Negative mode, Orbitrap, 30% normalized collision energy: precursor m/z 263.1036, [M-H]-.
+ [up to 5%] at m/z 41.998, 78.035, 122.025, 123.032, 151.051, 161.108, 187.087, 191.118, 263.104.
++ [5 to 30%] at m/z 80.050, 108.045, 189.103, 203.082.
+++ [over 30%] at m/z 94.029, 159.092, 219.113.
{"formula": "C13H16N2O4", "smiles": "COc1ccnc(C(=O)NC(CC2CC2)C(=O)O)c1"}
